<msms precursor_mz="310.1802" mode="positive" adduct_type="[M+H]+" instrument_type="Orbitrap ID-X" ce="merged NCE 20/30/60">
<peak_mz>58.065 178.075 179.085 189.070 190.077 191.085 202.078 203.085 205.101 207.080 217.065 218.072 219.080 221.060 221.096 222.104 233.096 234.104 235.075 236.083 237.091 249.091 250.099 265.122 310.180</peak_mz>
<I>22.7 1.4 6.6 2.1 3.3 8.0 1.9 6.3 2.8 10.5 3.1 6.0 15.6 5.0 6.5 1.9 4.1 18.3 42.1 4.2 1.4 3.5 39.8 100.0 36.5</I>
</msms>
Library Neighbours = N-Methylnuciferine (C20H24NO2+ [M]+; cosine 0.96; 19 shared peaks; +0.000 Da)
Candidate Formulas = C20H23NO2 (+0.1 ppm), C11H25FN5O2P (-0.2 ppm), C10H21F2N7O2 (+1.4 ppm), C13H23N7S (-2.1 ppm), C17H24FNO3 (-3.6 ppm); 11 CHNOPSFCl formulas within 5 ppm
Formula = C20H23NO2
Precursor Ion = C20H24NO2+
Rdbe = 10
Class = Alkaloids and derivatives > 6,6a-secoaporphines
Groups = methoxy; tertiary amine; benzene ring
Name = Atherosperminine
Smiles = COc1cc(CCN(C)C)c2ccc3ccccc3c2c1OC
Main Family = Annonaceae
